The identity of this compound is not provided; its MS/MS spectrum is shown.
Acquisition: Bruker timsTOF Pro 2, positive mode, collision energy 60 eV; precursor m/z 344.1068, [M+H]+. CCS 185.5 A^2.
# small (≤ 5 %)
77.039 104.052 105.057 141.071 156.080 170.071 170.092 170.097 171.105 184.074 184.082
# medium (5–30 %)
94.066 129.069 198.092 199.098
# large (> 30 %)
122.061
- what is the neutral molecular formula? C17H17N3O3S
- Give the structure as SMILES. CN(c1ccc(Oc2ccccc2)cc1)S(=O)(=O)c1cn(C)cn1
- Best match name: N,1-dimethyl-N-(4-phenoxyphenyl)-1H-imidazole-4-sulfonamide
